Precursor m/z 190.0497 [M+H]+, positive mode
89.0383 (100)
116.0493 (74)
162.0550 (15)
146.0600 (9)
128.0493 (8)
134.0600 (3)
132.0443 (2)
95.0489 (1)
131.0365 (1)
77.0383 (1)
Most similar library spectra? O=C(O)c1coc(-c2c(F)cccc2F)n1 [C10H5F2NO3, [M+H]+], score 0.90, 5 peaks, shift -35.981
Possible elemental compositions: C8H9F2NS (+0.2 ppm), C10H7NO3 (-0.9 ppm), C5H8ClN5O (+3.6 ppm)
Top-ranked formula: C10H7NO3
Compound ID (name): 4-hydroxyisoquinoline-3-carboxylic acid
Which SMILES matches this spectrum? O=C(O)c1ncc2ccccc2c1O
Which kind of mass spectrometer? Orbitrap ID-X
Which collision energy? NCE 60%
